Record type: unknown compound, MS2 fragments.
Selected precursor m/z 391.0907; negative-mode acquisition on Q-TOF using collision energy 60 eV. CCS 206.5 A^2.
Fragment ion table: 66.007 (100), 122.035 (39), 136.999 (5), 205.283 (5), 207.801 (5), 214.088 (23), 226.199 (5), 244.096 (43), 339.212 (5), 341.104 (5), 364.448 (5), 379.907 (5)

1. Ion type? [M-H]-
2. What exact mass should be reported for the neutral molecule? 392.0977
3. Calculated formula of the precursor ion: C17H19N4O3S2-
4. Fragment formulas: 214.088 C13H12NO2-
5. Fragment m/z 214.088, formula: C13H12NO2-
6. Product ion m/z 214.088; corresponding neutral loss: C4H7N3OS2
7. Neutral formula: C17H20N4O3S2
8. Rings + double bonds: 10
9. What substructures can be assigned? amide, aniline nitrogen, thioether, benzene ring
10. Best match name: 2-[(5-amino-1,3,4-thiadiazol-2-yl)sulfanyl]-N-[1-(2,3-dihydro-1,4-benzodioxin-6-yl)cyclopentyl]acetamide
11. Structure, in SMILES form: Nc1nnc(SCC(=O)NC2(c3ccc4c(c3)OCCO4)CCCC2)s1
